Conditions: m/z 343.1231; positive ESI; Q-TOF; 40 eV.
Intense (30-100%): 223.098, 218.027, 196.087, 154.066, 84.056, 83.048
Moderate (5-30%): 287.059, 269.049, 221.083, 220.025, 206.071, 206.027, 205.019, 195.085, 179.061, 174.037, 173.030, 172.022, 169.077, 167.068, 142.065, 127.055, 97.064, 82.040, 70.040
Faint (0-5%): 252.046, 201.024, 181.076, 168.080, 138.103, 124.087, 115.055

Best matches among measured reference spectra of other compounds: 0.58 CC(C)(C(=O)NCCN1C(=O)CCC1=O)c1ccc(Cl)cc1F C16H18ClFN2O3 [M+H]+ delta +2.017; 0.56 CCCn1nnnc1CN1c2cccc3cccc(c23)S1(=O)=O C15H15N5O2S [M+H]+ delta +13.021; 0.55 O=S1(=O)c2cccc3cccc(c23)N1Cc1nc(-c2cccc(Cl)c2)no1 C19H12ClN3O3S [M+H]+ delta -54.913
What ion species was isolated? [M+H]+
Give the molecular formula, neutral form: C17H18N4O2S
Predicted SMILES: CC(C)Cn1ncnc1CN1c2cccc3cccc(c23)S1(=O)=O
